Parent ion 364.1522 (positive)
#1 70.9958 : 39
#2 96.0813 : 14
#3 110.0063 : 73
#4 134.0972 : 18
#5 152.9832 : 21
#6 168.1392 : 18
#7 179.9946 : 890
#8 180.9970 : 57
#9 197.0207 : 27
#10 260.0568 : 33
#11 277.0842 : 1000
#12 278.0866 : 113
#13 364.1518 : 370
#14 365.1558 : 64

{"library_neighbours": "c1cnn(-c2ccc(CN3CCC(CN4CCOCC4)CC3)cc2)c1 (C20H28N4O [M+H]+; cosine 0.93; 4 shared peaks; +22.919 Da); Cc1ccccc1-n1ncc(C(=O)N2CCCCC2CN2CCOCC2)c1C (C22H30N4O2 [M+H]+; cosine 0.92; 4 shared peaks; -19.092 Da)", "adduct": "[M+H]+", "formula": "C18H25N3OS2", "groups": "amide; secondary amine; thiophene; thiazole", "smiles": "CCCNC(=O)C1(NCc2csc(-c3ccsc3)n2)CCCCC1", "instrument": "Bruker timsTOF Pro 2", "collision_energy": "20/40/60 eV combined", "ccs": "188.1"}
